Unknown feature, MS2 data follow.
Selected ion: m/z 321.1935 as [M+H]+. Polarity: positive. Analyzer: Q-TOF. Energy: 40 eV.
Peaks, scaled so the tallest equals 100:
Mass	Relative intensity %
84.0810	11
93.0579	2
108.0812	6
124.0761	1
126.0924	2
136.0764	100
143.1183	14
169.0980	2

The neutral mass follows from [M+H]+ as 321.1935 - 1.0073 = 320.1862 Da.
Mass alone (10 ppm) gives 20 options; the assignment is C16H24N4O3, error +4.3 ppm, RDBE 7.
Product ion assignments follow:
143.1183 C7H15N2O+, loss of C9H10N2O2
136.0764 C8H10NO+, loss of C8H15N3O2
108.0812 C7H10N+, loss of C9H15N3O3
84.0810 C5H10N+, loss of C11H15N3O3; tetrahydropyridinium (piperidine type)
Structural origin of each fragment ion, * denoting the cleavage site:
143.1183 *N1CCCC(NC(C)=O)C1
136.0764 *Cc1c(C)cc(C)[nH]c1=O
84.0810 *C1CCCN(*)C1
Best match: CC(=O)NC1CCCN(C(=O)NCc2c(C)cc(C)[nH]c2=O)C1 [C16H24N4O3]
